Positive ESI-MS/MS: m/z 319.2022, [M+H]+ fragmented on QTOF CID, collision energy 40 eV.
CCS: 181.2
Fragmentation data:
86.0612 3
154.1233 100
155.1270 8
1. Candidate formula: C18H26N2O3
2. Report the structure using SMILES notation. COc1ccc(NC(=O)CCN2CCOC3CCCCC32)cc1
